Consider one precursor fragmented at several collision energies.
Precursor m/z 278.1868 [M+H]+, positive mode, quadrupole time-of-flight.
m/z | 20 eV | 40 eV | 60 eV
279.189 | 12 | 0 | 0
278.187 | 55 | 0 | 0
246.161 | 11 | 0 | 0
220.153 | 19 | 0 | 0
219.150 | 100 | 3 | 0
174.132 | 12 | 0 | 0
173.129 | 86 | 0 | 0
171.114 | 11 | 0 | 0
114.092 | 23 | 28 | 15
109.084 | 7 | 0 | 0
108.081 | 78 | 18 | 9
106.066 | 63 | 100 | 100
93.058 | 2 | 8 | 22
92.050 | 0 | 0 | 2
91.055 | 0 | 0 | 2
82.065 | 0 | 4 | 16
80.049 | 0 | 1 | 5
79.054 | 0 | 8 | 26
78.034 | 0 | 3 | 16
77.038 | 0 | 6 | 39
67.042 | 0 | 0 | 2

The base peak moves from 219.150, C13H19N2O+, at the lowest energy to 106.066, C7H8N+, at the highest.
1. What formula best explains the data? C15H23N3O2
2. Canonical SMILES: CNC(=O)C1(COC)CCCN1Cc1cccnc1C
3. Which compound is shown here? 2-(methoxymethyl)-N-methyl-1-[(2-methylpyridin-3-yl)methyl]pyrrolidine-2-carboxamide
